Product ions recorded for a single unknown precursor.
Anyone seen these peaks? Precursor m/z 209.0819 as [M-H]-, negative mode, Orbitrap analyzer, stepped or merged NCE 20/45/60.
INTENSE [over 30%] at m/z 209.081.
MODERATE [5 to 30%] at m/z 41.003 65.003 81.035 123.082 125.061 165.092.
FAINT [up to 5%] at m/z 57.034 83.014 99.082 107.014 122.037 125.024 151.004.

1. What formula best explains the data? C11H14O4
2. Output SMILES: c1(O)cc(O)cc(O)c1C(=O)CC(C)C
3. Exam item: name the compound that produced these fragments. phlorisovalerophenone
